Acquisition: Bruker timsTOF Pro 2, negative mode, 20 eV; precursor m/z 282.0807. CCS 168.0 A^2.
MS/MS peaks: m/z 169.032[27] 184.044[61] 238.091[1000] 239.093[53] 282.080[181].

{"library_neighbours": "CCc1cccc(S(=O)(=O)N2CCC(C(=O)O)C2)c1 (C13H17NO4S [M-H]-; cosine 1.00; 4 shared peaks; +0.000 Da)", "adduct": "[M-H]-", "formula": "C13H17NO4S", "groups": "carboxylic acid; sulfonamide; benzene ring; pyrrolidine", "smiles": "Cc1ccc(S(=O)(=O)N2CCC(C(=O)O)C2)cc1C"}
